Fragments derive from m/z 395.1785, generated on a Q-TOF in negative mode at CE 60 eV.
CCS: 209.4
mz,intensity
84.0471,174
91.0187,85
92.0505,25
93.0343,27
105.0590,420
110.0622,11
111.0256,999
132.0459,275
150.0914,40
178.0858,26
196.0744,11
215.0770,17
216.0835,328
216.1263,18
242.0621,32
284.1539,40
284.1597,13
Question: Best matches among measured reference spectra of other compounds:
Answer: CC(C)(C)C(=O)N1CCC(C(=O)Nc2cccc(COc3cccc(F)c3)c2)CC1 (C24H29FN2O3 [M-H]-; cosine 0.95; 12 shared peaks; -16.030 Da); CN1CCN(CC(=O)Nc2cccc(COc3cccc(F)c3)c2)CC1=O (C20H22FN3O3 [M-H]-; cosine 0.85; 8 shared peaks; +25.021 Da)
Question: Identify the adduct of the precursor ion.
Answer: [M-H]-
Question: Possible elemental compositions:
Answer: C23H25FN2O3 (+2.2 ppm), C17H34Cl2N4S (-5.9 ppm), C19H21FN8O (+8.9 ppm); 91 CHNOPSFCl formulas within 10 ppm
Question: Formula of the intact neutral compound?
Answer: C23H25FN2O3
Question: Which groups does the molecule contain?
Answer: amide; benzene ring; piperidine; aryl fluoride
Question: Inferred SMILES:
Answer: c1(COc2cccc(F)c2)cccc(NC(=O)C2CCN(C(=O)C3CC3)CC2)c1
